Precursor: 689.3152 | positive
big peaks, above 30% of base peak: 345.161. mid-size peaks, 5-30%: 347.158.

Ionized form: [2M+H]+. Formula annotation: C15H20N8S. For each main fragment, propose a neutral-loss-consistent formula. 345.161 C15H21N8S+. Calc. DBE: 10. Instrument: Bruker timsTOF Pro 2. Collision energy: 40 eV. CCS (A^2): 255.1.
